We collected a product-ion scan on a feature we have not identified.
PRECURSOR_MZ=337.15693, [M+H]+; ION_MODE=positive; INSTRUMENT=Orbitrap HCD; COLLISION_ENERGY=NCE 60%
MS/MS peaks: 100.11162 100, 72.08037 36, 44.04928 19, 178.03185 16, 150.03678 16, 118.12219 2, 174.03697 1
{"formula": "C17H24N2O3S", "smiles": "CCN(CC)CCOC(=O)CC1(C)Sc2ccccc2NC1=O"}
